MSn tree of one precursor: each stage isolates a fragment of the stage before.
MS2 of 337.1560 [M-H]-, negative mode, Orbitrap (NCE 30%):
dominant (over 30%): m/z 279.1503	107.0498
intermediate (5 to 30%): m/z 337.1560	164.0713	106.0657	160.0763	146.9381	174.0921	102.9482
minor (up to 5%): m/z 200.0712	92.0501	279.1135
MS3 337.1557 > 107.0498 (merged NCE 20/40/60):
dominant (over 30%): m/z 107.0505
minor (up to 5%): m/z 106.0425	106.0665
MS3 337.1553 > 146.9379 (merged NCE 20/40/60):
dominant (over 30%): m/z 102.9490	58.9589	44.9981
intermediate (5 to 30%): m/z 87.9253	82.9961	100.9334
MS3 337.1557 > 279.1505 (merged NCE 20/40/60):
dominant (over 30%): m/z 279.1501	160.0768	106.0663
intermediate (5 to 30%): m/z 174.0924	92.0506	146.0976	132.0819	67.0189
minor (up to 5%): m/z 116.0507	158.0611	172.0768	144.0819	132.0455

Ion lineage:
C20H21N2O3- -(C13H14N2O2)-> C7H7O-
C20H21N2O3- -(C2H2O2)-> C18H19N2O-
Q: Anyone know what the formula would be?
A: C20H22N2O3
Q: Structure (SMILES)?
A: Cc1ccccc1OCC(=O)NCC1CC(=O)N(c2ccccc2)C1
